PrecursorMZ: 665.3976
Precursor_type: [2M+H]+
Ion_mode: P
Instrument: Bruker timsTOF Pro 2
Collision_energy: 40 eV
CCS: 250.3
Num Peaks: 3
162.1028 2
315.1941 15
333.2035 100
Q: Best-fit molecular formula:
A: C16H24N6O2
Q: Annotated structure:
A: c1(C(=O)NCC2CC(c3nncn3C)CC2O)ccnn1CCC
